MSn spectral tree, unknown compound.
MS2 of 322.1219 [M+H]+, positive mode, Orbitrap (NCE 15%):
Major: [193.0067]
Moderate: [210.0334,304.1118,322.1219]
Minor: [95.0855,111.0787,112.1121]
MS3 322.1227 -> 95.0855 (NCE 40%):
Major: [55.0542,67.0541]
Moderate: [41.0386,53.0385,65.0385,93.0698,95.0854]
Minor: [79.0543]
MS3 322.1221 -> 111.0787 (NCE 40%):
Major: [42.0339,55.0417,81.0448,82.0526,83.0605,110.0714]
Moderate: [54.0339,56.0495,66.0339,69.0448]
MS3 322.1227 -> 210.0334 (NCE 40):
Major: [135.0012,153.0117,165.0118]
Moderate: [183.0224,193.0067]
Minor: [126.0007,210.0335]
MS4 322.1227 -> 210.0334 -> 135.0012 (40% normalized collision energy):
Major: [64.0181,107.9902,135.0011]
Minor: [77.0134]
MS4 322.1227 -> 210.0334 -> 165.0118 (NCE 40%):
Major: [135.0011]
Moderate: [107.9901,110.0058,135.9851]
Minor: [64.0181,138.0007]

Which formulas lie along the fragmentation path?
C15H20N3O3S+ -(C8H9N3O3S)-> C7H11+
C15H20N3O3S+ -(C7H12O)-> C8H8N3O2S+ -(C2H5NO2)-> C6H3N2S+
C15H20N3O3S+ -(C7H12O)-> C8H8N3O2S+ -(CH3NO)-> C7H5N2OS+
1. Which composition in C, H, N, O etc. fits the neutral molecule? C15H19N3O3S
2. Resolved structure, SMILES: O=C(Cn1cnc2sccc2c1=O)NCC1(O)CCCCC1
